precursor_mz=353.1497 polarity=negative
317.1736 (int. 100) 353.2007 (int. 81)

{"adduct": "[M+Cl]-", "candidate_formulas": "C15H22N6O2 (-0.4 ppm), C15H30N2OS2 (+1.1 ppm), C20H24F2O (+2.4 ppm), C14H26N2O6 (+3.8 ppm), C20H27FS (-4.6 ppm); 12 CHNOPSFCl formulas within 5 ppm", "formula": "C15H22N6O2", "fragments": "317.1736 C15H21N6O2-", "rdbe": "8", "groups": "urea, piperidine", "smiles": "C(C1CCN(C(=O)Nc2cc(C(C)C)on2)CC1)n1ccnn1", "instrument": "Orbitrap ID-X", "collision_energy": "15% (normalized)"}
